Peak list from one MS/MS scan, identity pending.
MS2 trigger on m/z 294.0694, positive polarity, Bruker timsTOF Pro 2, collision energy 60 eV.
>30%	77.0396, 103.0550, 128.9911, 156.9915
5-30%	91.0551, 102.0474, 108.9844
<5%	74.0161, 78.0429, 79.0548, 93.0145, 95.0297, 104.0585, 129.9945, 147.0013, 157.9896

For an [M+H]+ ion, the uncharged species has mass 294.0694 - 1.0073 = 293.0621 Da.
46 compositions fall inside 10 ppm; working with C15H13ClFNO2 (+0.8 ppm; RDBE 9).
Explaining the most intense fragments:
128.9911 C6H3ClF+, loss of C9H11NO2
108.9844 C6H2Cl+, loss of C9H12FNO2
The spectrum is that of 3-chloro-4-fluoro-N-[(1R)-2-hydroxy-1-phenylethyl]benzamide, C15H13ClFNO2, SMILES C(CO)(NC(=O)c1ccc(F)c(Cl)c1)c1ccccc1.
